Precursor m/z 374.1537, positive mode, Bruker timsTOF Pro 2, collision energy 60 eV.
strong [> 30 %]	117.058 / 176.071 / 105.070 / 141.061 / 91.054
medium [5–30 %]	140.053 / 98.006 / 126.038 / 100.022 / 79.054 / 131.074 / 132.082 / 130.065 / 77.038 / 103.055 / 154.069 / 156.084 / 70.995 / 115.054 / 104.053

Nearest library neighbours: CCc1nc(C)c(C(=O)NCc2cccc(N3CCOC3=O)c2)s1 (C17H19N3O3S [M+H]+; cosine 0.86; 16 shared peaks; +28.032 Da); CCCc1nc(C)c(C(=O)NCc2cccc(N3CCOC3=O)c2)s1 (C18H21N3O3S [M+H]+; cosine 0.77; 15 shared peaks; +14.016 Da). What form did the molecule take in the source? [M+H]+. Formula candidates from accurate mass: C19H23N3O3S (+1.1 ppm), C13H25F2N3O5S (-5.0 ppm), C15H24F4NO3P (+9.2 ppm); 86 CHNOPSFCl formulas within 10 ppm. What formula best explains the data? C19H23N3O3S. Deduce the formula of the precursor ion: C19H24N3O3S+. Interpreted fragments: 176.071 C10H10NO2+; 141.061 C7H11NS+; 117.058 C8H7N+. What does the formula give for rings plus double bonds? 10. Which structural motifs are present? amide, carbamate, benzene ring, thiazole. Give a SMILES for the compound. Cc1nc(C(C)(C)C)sc1C(=O)NCc1cccc(N2CCOC2=O)c1.
